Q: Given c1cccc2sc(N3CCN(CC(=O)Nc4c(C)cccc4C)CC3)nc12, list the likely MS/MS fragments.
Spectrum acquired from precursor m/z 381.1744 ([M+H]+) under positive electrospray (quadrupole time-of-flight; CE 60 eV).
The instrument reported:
strong (>30%): 150.038 177.049 [C9H9N2S+]
medium (5-30%): 80.050 [C5H6N+] 82.066 [C5H8N+] 109.011 117.058 [C8H7N+] 124.022 136.022 [C7H6NS+] 151.034 [C7H7N2S+] 163.034 [C8H7N2S+] 175.033 [C9H7N2S+] 189.049 [C10H9N2S+] 203.064 [C11H11N2S+]
weak (<5%): 134.007 [C7H4NS+] 134.097 [C9H12N+] 149.029 161.017 [C8H5N2S+] 162.038 [C9H8NS+] 188.041 [C10H8N2S+] 202.044 [C10H8N3S+]
